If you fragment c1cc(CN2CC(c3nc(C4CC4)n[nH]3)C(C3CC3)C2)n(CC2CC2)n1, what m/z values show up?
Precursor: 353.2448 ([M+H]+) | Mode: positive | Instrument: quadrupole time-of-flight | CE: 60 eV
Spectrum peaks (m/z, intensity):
TALL [> 30 %]: 80.0502 / 81.0453 / 107.0607
MEDIUM [5–30 %]: 91.0543 / 93.0576 / 94.0649 / 95.0628 / 108.0810 / 110.0715 / 119.0607 / 120.0683 / 135.0922
